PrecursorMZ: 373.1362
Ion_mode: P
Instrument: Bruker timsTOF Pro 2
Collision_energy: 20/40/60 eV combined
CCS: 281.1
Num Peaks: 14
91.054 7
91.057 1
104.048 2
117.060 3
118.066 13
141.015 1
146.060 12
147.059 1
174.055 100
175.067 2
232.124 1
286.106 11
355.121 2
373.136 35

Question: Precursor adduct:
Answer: [M+H]+
Question: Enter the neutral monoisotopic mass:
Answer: 372.1285
Question: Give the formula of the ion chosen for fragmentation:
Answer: C20H19F2N2O3+
Question: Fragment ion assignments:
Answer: 174.055 C10H8NO2+; 146.060 C9H8NO+; 118.066 C8H8N+
Question: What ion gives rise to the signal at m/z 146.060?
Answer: C9H8NO+
Question: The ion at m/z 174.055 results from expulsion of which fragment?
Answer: C10H11F2NO
Question: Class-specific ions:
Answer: 91.054 = benzyl/tropylium
Question: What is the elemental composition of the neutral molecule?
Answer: C20H18F2N2O3
Question: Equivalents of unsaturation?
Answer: 12
Question: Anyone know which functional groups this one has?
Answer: amide; lactam; benzene ring; morpholine; aryl fluoride
Question: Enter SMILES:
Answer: O=C1CCc2cc(C(=O)N3CCOC(c4ccc(F)cc4F)C3)ccc2N1
